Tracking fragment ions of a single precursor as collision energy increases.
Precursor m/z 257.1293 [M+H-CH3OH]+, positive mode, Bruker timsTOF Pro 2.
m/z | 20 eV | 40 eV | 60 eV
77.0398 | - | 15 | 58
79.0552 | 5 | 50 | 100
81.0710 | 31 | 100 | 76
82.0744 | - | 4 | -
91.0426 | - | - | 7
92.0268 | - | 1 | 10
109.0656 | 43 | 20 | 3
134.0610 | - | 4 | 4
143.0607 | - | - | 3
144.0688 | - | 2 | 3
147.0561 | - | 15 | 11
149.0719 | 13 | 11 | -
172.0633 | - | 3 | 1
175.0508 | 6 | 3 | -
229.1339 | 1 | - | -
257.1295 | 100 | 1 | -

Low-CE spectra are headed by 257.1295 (C15H17N2O2+); high-CE spectra are headed by 79.0552 (C6H7+).
1. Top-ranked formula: C16H20N2O3
2. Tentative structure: COc1ccc(-c2noc(C3(OC)CCCCC3)n2)cc1
